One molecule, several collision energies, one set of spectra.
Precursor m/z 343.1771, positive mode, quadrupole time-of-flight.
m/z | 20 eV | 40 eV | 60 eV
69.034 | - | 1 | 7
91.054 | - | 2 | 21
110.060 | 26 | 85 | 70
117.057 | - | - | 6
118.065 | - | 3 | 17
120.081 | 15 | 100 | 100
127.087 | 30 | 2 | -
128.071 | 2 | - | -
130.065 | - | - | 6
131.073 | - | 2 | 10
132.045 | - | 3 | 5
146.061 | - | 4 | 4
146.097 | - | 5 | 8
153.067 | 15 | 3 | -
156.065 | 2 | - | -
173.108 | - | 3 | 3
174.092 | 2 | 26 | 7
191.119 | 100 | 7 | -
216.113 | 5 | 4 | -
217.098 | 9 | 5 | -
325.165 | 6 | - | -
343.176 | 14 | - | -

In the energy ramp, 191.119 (C11H15N2O+) starts as the base peak and 120.081 (C8H10N+) ends as it.
1. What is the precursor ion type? [M+H]+
2. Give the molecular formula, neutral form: C18H22N4O3
3. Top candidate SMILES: Cc1ccc(N2CCC(NC(=O)NCc3nc(C)c(C)o3)C2=O)cc1
